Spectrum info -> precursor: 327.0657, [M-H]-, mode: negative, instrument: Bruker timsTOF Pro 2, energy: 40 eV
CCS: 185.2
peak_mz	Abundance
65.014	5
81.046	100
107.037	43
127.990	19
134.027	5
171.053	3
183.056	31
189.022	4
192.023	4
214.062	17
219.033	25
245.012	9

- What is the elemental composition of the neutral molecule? C16H13ClN4O2
- Assigned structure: Cn1cc(C(=O)Nc2ccc(Oc3ccc(Cl)cn3)cc2)cn1
